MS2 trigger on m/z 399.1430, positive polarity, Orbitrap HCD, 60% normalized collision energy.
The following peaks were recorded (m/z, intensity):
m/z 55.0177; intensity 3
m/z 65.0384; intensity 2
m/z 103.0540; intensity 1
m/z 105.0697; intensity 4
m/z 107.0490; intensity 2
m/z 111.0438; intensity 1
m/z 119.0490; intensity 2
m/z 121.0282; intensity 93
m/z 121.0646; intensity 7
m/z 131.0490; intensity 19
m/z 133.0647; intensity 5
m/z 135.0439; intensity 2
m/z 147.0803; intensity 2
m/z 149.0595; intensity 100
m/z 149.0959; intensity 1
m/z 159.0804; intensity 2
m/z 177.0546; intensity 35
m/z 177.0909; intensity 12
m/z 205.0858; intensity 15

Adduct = [M+H]+
Neutral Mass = 398.1366
Precursor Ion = C22H23O7+
Fragments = 205.0858 C12H13O3+; 177.0909 C11H13O2+; 177.0546 C10H9O3+; 149.0595 C9H9O2+; 133.0647 C9H9O+; 131.0490 C9H7O+; 121.0646 C8H9O+; 121.0282 C7H5O2+
Formula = C22H22O7
Rdbe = 12
Smiles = CCOc1ccc(C(=O)CCC(=O)OCC(=O)c2ccc3c(c2)OCCO3)cc1
Name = 2-(2,3-dihydro-1,4-benzodioxin-6-yl)-2-oxoethyl 4-(4-ethoxyphenyl)-4-oxobutanoate
